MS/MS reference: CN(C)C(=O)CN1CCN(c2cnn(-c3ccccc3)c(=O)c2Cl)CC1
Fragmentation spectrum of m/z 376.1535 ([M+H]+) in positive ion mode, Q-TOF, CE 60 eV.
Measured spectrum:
77.040 100 C6H5+
105.046 40 C6H5N2+
145.041 43
232.028 40 C11H7ClN3O+
253.109 33 C14H13N4O+
260.058 38 C13H11ClN3O+
268.133 52
288.078 49
CCS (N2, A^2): 199.7
